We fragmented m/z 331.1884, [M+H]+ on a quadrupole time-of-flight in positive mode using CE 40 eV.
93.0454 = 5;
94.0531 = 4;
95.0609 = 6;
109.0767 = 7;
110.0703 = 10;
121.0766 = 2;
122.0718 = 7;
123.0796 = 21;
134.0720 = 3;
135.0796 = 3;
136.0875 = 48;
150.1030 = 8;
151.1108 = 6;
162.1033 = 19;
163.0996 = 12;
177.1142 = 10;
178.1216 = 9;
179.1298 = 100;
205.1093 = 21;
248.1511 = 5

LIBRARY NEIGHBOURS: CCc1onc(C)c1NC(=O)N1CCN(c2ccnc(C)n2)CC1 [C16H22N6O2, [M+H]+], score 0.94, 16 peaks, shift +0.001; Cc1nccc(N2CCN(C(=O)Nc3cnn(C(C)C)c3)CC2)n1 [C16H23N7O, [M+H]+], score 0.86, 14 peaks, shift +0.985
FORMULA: C16H22N6O2
SMILES: CCc1noc(C)c1NC(=O)N1CCN(c2ccnc(C)n2)CC1
